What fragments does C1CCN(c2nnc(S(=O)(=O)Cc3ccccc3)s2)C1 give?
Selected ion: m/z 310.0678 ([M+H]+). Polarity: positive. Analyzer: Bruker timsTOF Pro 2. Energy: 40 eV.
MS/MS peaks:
M/Z	91.055	97.077	102.038	114.038	204.060	246.107
rel. int.	100	10	17	9	3	8
ion	C7H7+	-	-	-	-	-
